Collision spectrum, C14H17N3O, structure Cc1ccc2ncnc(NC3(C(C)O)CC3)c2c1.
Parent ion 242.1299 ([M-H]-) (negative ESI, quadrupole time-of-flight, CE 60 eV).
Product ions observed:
- BIG PEAKS, 30-100%: 131.0609 / 156.0570 / 116.0502 / 155.0487
- MID-SIZE PEAKS, 5-30%: 130.0526 / 168.0558 / 157.0773 / 158.0719 / 129.0457
- SMALL PEAKS, 0-5%: 143.0622 / 158.0489 / 159.0585 / 182.0726 / 143.0752 / 103.0433 / 141.0457
CCS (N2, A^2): 159.4
